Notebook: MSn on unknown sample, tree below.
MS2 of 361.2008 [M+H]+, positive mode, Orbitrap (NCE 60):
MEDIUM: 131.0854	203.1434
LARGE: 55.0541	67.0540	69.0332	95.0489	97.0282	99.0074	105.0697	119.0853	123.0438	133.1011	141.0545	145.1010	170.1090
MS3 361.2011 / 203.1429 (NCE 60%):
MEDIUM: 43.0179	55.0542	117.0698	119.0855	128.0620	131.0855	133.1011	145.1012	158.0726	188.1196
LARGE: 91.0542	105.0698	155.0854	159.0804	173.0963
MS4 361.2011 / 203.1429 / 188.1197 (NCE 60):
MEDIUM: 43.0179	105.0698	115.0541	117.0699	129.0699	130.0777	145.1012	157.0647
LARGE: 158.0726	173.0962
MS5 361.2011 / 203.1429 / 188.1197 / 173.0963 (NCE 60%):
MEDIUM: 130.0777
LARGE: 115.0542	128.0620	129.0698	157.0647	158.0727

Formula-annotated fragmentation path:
C21H29O5+, minus C7H10O4 gives C14H19O+, minus CH3 gives C13H16O+, minus CH3 gives C12H13O+
1. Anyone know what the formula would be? C21H28O5
2. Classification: Naphthopyrans
3. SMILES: CC1CC(=O)C2=C(O1)OC1(C)CCC3C(C)(C)C4OC4C(=O)C3(C)C1C2
